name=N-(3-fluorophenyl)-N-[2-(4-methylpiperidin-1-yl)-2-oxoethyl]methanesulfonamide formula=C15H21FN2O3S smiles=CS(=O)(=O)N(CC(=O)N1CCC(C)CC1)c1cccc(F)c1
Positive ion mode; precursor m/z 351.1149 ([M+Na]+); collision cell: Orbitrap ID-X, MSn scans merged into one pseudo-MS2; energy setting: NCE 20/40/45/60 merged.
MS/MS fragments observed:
- 51.0229 (8.7) C4H3+
- 64.0306 (3.1) C5H4+
- 66.0336 (6.7) C4H4N+
- 77.0384 (16.3) C6H5+
- 92.0255 (13.9) C6H4O+
- 95.0490 (11.7) C6H7O+
- 105.0446 (4.1)
- 111.0551 (12.0)
- 120.0781 (3.8)
- 121.0859 (5.5)
- 135.0438 (39.9)
- 149.0808 (19.8)
- 164.0814 (4.6)
- 232.1321 (7.4)
- 272.1288 (10.0)
- 351.1129 (100.0)
